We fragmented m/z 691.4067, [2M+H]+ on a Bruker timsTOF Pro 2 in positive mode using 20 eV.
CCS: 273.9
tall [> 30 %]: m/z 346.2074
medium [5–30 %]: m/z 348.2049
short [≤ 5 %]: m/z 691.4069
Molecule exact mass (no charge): 345.1987. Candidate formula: C18H27N5S. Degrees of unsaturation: 8.
